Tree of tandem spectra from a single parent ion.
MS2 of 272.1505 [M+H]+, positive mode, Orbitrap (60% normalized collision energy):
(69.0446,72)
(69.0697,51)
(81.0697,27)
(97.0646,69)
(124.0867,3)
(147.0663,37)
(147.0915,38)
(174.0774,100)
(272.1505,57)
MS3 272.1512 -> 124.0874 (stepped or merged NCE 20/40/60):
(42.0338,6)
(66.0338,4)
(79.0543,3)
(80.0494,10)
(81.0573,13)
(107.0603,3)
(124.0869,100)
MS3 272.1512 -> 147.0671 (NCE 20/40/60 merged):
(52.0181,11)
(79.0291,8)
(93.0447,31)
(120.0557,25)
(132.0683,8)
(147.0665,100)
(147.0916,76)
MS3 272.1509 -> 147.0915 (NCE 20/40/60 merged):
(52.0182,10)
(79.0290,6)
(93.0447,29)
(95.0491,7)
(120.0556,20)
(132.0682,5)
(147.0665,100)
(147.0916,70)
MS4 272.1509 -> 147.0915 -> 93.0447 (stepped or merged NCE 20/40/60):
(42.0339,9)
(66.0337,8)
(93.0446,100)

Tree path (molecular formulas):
C14H18N5O+ -(C7H11NO)-> C7H7N4+
1. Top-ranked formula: C14H17N5O
2. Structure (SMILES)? c1cn(-c2cc(N3CCC4(CCOC4)C3)ncn2)cn1
